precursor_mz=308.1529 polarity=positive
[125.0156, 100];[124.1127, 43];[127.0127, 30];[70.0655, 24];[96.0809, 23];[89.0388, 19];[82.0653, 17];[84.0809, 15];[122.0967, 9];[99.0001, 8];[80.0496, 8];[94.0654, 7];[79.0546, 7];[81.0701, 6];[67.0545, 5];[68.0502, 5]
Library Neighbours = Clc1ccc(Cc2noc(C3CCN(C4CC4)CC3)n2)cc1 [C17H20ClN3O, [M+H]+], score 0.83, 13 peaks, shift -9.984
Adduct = [M+H]+
Formula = C16H22ClN3O
Fragments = 125.0156 C7H6Cl+; 124.1127 C8H14N+; 122.0967 C8H12N+; 96.0809 C6H10N+; 89.0388 C7H5+; 84.0809 C5H10N+; 82.0653 C5H8N+; 70.0655 C4H8N+
Groups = tertiary amine, urea, benzene ring, piperidine, aryl chloride
Smiles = N1(C2CC2)CCC(NC(=O)NCc2ccccc2Cl)CC1
Instrument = Bruker timsTOF Pro 2
Collision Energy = 60 eV
Ccs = 170.9
